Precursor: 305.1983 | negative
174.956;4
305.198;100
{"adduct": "[M-H]-", "neutral_mass": "306.2056", "formula": "C16H26N4O2", "instrument": "Orbitrap ID-X", "collision_energy": "20% (normalized)"}
